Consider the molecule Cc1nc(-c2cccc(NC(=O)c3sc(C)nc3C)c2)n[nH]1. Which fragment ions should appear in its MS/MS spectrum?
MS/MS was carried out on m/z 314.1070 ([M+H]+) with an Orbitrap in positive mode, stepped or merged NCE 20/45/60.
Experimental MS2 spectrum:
44.9792	8
57.0445	2
70.9947	32
73.0103	12
112.0213	68	C5H6NS+
114.0370	42	C5H8NS+
140.0163	99	C6H6NOS+
158.0711	4	C9H8N3+
173.0823	3	C9H9N4+
175.0980	3	C9H11N4+
201.0772	29	C10H9N4O+
314.1067	100	C15H16N5OS+
